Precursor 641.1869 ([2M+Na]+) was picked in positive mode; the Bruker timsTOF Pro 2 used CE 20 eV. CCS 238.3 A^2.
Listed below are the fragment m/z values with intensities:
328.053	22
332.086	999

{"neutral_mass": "309.0977", "formula": "C16H14F3NO2", "precursor_ion": "C32H28F6N2NaO4+"}
